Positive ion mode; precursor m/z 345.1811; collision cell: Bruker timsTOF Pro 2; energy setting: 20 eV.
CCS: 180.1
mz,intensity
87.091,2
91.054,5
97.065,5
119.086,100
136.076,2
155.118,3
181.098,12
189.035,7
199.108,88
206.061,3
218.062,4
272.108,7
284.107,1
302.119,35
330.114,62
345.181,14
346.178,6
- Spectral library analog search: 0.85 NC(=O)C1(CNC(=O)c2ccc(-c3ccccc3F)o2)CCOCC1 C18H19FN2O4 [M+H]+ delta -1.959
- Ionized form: [M+H]+
- Exact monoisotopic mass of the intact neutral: 344.1736
- Best-fit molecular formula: C19H24N2O4
- What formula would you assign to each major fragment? 199.108 C9H15N2O3+, 181.098 C9H13N2O2+, 119.086 C9H11+
- Connectivity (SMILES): CC(C)(C(=O)N1CCN(C(=O)C2(C(=O)O)CC2)CC1)c1ccccc1
